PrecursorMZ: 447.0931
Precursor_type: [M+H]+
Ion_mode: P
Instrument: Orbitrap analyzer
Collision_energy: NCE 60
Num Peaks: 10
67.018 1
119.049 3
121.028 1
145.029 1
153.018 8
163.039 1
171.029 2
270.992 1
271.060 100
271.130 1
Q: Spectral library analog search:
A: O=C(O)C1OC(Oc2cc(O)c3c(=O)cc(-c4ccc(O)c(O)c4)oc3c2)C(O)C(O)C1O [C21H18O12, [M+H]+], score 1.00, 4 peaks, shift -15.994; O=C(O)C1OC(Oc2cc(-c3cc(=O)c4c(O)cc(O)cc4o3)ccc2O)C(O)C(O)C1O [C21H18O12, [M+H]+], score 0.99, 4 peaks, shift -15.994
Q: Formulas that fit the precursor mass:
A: C21H18O11 (+2.0 ppm), C15H16F6N4O3S (+2.4 ppm), C23H10N8O3 (-4.0 ppm); 178 CHNOPSFCl formulas within 5 ppm
Q: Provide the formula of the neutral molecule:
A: C21H18O11
Q: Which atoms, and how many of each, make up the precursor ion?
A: C21H19O11+
Q: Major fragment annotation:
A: 271.060 C15H11O5+, 153.018 C7H5O4+
Q: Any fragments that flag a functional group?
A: 153.018 = flavonoid A-ring RDA ion (1,3A+)
Q: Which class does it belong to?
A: Flavonoids / Flavonoid glycosides
Q: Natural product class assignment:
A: Shikimates and Phenylpropanoids > Flavonoids
Q: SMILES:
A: O=C(O)C1OC(Oc2cc(O)c3c(=O)cc(-c4ccc(O)cc4)oc3c2)C(O)C(O)C1O
Q: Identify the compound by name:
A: apigenin-7-O-glucuronide
